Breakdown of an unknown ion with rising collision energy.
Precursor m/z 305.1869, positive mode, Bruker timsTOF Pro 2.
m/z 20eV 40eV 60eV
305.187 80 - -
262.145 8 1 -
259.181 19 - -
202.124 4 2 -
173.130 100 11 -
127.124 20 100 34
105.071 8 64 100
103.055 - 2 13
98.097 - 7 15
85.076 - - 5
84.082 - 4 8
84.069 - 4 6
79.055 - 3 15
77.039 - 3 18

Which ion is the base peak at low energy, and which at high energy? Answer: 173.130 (C8H17N2O2+) and 105.071 (C8H9+), respectively.
Adduct	[M+H]+
Fragments	259.181 C16H23N2O+; 173.130 C8H17N2O2+; 127.124 C7H15N2+; 105.071 C8H9+; 103.055 C8H7+; 98.097 C6H12N+; 79.055 C6H7+; 77.039 C6H5+
Formula	C17H24N2O3
Smiles	CCC(C(=O)O)N1CCN(C(=O)Cc2ccc(C)cc2)CC1
